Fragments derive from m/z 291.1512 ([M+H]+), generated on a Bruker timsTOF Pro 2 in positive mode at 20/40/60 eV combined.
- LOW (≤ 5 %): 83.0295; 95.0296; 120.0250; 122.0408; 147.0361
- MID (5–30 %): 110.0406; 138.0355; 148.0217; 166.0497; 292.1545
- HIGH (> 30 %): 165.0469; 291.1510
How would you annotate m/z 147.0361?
C8H4FN2+
Neutral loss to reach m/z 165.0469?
C8H14O
Which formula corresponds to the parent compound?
C16H19FN2O2
Q: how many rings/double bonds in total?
8
Structure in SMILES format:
O=c1c2ccc(F)cc2ncn1CC(O)CC1CCCC1
